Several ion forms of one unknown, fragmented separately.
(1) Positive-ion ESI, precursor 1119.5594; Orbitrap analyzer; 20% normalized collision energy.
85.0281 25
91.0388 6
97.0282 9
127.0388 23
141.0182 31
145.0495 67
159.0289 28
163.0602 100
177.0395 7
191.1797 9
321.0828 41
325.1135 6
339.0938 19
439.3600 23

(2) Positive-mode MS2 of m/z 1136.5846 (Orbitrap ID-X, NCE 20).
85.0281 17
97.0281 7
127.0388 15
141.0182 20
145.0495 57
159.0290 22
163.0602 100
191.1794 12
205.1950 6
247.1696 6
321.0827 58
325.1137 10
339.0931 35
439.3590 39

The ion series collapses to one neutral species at 1118.5521 from 1119.5594 as [M+H]+; 1118.5508 from 1136.5846 as [M+NH4]+.
1. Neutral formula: C54H86O24
2. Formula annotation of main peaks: from the [M+NH4]+ precursor, 163.0602 C6H11O5+; 159.0290 C6H7O5+; 145.0495 C6H9O4+; 141.0182 C6H5O4+; 85.0281 C4H5O2+
3. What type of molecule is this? Lipids and lipid-like molecules > Prenol lipids > Terpene glycosides
4. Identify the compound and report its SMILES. CC1(C)CCC2(C(=O)OC3OC(CO)C(O)C(O)C3O)CCC3(C)C(=CCC4C5(C)CCC(OC6OC(C(=O)O)C(OC7OC(CO)C(O)C(O)C7O)C(OC7OC(CO)C(O)C(O)C7O)C6O)C(C)(C)C5CCC43C)C2C1
